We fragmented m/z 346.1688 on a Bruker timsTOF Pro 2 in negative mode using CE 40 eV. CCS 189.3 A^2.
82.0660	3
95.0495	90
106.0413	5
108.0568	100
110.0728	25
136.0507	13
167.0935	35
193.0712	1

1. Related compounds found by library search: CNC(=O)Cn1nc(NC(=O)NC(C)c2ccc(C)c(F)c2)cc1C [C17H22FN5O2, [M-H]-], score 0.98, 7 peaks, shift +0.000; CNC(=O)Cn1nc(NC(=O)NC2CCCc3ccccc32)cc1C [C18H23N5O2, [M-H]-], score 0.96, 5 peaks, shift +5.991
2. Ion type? [M-H]-
3. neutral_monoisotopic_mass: 347.1758
4. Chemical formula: C17H22FN5O2
5. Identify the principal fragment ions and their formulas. 167.0935 C7H11N4O-; 136.0507 C6H6N3O-; 110.0728 C5H8N3-; 108.0568 C5H6N3-; 106.0413 C5H4N3-
6. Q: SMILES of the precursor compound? CNC(=O)Cn1nc(NC(=O)NC(C)c2ccc(F)cc2C)cc1C
